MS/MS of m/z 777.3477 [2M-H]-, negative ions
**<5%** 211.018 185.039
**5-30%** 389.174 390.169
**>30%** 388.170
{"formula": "C20H27N3O3S", "groups": "sulfonamide, urea, benzene ring", "smiles": "C(=O)(NCc1cccc(S(N)(=O)=O)c1)NCC(Cc1ccccc1)C(C)C", "name": "1-(2-benzyl-3-methylbutyl)-3-[(3-sulfamoylphenyl)methyl]urea", "instrument": "Bruker timsTOF Pro 2", "collision_energy": "40 eV", "ccs": "269.9"}
